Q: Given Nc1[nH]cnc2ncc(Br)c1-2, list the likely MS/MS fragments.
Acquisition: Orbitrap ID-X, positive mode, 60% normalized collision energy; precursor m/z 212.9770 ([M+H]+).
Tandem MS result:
│ mz │ Abundance │ assignment │
│ 212.977 │ 21.6 │ C6H6BrN4+ │
│ 195.950 │ 15.9 │ C6H3BrN3+ │
│ 134.058 │ 100.0 │ C6H6N4+ │
│ 117.032 │ 30.1 │ C6H3N3+ │
│ 107.048 │ 39.5 │  │
│ 80.037 │ 3.3 │  │
